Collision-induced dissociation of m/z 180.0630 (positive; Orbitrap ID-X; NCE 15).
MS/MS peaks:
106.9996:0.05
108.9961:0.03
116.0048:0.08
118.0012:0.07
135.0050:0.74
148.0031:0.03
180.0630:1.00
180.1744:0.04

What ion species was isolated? [M+Na]+. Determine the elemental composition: C7H11NO3. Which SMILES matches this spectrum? CN(C)C(=O)C1CC1C(=O)O.
